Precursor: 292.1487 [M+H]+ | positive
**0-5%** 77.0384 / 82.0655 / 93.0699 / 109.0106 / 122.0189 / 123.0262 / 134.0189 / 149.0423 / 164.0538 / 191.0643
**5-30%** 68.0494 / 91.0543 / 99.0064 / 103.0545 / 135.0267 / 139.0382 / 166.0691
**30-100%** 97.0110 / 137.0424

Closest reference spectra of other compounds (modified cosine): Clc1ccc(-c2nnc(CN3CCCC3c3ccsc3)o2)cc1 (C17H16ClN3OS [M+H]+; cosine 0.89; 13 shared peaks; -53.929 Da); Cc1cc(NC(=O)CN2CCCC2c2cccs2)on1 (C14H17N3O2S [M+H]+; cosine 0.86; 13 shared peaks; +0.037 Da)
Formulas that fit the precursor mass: C13H26NO2PS (-2.6 ppm), C15H21N3OS (+3.1 ppm), C14H26ClNOS (-3.2 ppm), C16H22NO2P (+9.0 ppm), C7H20ClF2N7O (+9.7 ppm); 21 CHNOPSFCl formulas within 10 ppm
Which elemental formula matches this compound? C15H21N3OS
Major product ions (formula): 166.0691 C9H12NS+; 149.0423 C9H9S+; 137.0424 C8H9S+; 135.0267 C8H7S+; 123.0262 C7H7S+; 109.0106 C6H5S+; 97.0110 C5H5S+; 68.0494 C4H6N+
DBE: 7
Suggested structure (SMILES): CC(C)(C)c1nc(CN2CCCC2c2ccsc2)no1
Compound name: 5-tert-butyl-3-{[2-(thiophen-3-yl)pyrrolidin-1-yl]methyl}-1,2,4-oxadiazole
Instrument: Bruker timsTOF Pro 2
Energy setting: 40 eV
CCS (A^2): 171.6
